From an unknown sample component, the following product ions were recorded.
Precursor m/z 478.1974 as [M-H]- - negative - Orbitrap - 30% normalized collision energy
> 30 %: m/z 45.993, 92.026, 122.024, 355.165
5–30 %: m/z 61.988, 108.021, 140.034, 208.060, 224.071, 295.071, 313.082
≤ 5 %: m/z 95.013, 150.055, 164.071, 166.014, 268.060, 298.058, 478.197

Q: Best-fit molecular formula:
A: C26H29N3O6
Q: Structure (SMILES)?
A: COC(=O)C1=C(C)NC(C)=C(C(=O)OCCN(C)Cc2ccccc2)C1c1cccc([N+](=O)[O-])c1
Q: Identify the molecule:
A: Nicardipine
